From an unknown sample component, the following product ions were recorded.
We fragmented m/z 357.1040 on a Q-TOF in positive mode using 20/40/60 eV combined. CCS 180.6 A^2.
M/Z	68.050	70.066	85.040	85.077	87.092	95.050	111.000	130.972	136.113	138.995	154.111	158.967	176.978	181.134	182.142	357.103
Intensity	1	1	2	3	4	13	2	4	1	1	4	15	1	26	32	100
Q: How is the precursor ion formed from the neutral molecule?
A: [M+H]+
Q: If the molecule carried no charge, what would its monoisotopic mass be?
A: 356.0961
Q: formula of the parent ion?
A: C16H22ClN2O3S+
Q: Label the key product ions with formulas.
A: 182.142 C10H18N2O+; 181.134 C10H17N2O+; 158.967 C6H4ClOS+; 154.111 C8H14N2O+; 130.972 C5H4ClS+; 95.050 C6H7O+; 87.092 C4H11N2+
Q: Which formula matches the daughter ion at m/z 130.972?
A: C5H4ClS+
Q: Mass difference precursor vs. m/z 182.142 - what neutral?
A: C6H4ClO2S
Q: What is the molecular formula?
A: C16H21ClN2O3S
Q: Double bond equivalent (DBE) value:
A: 7
Q: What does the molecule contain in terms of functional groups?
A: amide; primary amine; benzene ring; pyrrolidine; aryl chloride
Q: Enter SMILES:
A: NC1CCN(C(=O)C2(S(=O)(=O)c3ccc(Cl)cc3)CCCC2)C1
